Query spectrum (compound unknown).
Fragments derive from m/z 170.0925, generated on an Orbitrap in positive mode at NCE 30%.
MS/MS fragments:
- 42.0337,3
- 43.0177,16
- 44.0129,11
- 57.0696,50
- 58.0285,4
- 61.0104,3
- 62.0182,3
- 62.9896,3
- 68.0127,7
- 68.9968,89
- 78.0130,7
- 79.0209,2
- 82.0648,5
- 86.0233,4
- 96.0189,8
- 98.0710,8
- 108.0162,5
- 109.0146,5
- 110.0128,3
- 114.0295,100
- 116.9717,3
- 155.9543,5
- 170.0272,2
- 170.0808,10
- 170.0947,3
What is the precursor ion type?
[M+H]+
Theoretical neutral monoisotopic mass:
169.0851
Formula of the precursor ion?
C7H12N3O2+
Deduce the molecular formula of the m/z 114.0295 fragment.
C3H4N3O2+
What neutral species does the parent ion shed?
C4H8 (butene) to 114.0295
State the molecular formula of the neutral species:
C7H11N3O2
Substructures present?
carboxylic acid
Structure, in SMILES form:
CC(C)(C)n1cc(C(=O)O)nn1
